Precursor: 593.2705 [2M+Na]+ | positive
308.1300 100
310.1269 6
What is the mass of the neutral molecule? 285.1399
Formula: C14H23NO3S
What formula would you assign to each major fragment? 308.1300 C14H23NNaO3S+
Instrument: Bruker timsTOF Pro 2
Energy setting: 20 eV
Collision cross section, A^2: 262.7
